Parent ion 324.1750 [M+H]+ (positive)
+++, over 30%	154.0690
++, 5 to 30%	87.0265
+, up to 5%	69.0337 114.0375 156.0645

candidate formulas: C24H21N (+1.0 ppm), C14H30NO3PS (-2.1 ppm), C21H22FNO (-2.5 ppm), C16H25N3O2S (+3.0 ppm), C15H24F3NO3 (-9.6 ppm); 28 CHNOPSFCl formulas within 10 ppm
formula: C16H25N3O2S
groups: amide, thiazole
smiles: Cc1nc(C(C)(C)NC(=O)CCCNC(=O)C2CC2)sc1C
instrument: Bruker timsTOF Pro 2
collision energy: 40 eV
ccs: 174.6
